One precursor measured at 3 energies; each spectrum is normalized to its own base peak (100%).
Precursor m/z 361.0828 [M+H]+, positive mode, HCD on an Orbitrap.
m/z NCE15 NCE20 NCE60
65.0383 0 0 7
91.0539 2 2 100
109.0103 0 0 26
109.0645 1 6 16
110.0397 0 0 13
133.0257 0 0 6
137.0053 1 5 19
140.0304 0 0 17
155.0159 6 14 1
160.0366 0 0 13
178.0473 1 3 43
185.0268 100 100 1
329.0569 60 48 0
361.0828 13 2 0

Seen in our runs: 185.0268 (C8H9O3S+) tops the low-energy scan, 91.0539 (C7H7+) tops the high-energy scan.
1. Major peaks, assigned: 329.0569 C14H12F3N2O2S+, 185.0268 C8H9O3S+, 160.0366 C7H5F3N+, 155.0159 C7H7O2S+, 140.0304 C7H4F2N+, 137.0053 C7H5OS+, 110.0397 C6H5FN+, 109.0645 C7H9O+
2. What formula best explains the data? C15H15F3N2O3S
3. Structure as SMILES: O(C)Cc1ccccc1S(=O)(=O)NCc1cccc(C(F)(F)F)n1
